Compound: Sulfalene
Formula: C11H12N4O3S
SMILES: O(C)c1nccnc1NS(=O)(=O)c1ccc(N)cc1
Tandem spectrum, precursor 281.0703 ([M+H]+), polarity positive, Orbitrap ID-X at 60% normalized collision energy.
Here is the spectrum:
peak_mz,relative abundance,Ion
65.039,54,
80.050,13,
92.050,100,C6H6N+
93.058,3,C6H7N+
96.056,4,C4H6N3+
108.045,72,
110.060,18,
126.067,10,C5H8N3O+
